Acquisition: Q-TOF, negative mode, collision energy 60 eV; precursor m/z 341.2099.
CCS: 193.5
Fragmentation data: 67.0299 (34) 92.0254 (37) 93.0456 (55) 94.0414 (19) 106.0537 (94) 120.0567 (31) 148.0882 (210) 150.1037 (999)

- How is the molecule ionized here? [M-H]-
- Which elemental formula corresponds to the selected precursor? C18H25N6O-
- Molecular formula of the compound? C18H26N6O
- Structure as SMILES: C1CCN(C(=O)NCc2ccn(C3CCCC3)n2)C(c2ncc[nH]2)C1
